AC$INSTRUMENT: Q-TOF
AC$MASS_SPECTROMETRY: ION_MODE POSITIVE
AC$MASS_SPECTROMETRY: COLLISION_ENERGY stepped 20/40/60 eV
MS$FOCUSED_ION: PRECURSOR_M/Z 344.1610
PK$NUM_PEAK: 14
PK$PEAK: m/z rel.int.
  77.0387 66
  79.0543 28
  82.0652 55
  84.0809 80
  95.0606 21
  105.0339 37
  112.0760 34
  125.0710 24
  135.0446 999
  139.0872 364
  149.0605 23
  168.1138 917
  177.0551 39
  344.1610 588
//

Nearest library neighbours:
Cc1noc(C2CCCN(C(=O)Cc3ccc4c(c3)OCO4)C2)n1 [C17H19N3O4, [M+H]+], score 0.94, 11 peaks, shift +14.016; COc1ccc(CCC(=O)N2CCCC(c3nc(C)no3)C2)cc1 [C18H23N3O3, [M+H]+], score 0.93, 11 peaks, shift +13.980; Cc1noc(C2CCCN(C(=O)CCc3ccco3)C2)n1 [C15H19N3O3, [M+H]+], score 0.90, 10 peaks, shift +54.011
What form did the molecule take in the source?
[M+H]+
What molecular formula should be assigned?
C18H21N3O4
Annotate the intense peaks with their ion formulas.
168.1138 C8H14N3O+; 139.0872 C7H11N2O+; 135.0446 C8H7O2+; 84.0809 C5H10N+; 77.0387 C6H5+
Compound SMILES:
C(CC(=O)N1CCCC(c2nc(C)no2)C1)c1ccc2c(c1)OCO2
What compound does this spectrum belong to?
3-(1,3-dioxaindan-5-yl)-1-[3-(3-methyl-1,2,4-oxadiazol-5-yl)piperidin-1-yl]propan-1-one
